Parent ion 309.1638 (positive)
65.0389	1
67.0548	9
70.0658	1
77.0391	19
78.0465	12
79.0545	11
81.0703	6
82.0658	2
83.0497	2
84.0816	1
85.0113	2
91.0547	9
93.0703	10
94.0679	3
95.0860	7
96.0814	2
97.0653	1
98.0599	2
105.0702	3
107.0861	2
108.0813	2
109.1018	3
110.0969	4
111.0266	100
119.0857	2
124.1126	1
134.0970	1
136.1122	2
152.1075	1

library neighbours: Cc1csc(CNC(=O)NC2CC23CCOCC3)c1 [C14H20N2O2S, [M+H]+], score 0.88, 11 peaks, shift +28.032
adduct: [M+H]+
candidate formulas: C14H18F2N6 (+1.4 ppm), C16H24N2O2S (+2.2 ppm), C15H29ClO2S (-3.7 ppm), C11H22F2N6S (-9.6 ppm), C13H26Cl2N4 (+10.0 ppm); 27 CHNOPSFCl formulas within 10 ppm
formula: C16H24N2O2S
fragments: 111.0266 C6H7S+, 93.0703 C7H9+, 79.0545 C6H7+, 78.0465 C6H6+, 77.0391 C6H5+
name: N-[(4-methylthiophen-2-yl)methyl]-3-(oxan-4-yl)pyrrolidine-1-carboxamide
smiles: Cc1csc(CNC(=O)N2CCC(C3CCOCC3)C2)c1
instrument: Bruker timsTOF Pro 2
collision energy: 60 eV
ccs: 180.2
